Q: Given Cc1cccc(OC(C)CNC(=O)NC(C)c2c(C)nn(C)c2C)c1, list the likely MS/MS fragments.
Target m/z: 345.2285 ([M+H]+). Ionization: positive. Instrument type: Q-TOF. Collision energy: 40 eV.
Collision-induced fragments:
big peaks, 30-100% | 137.1078 [C8H13N2+]
mid-size peaks, 5-30% | 111.0920 [C6H11N2+]; 180.0470; 180.1137; 193.0182
small peaks, 0-5% | 152.1184; 165.0228; 167.0392; 236.0604
CCS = 184.2
